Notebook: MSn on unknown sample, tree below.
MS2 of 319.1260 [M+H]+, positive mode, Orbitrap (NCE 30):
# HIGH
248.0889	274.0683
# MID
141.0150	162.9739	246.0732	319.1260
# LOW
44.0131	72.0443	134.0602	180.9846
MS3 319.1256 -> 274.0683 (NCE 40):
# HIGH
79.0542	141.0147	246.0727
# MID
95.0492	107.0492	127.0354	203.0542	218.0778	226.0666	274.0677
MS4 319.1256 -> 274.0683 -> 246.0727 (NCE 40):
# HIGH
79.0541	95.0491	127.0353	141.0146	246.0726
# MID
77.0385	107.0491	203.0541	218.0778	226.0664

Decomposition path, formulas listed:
C17H17F2N2O2+ -(C2H7N)-> C15H10F2NO2+ -(CO)-> C14H10F2NO+
FORMULA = C17H16F2N2O2
SMILES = CCNC(=O)c1ccc(C)c(NC(=O)c2cccc(F)c2F)c1
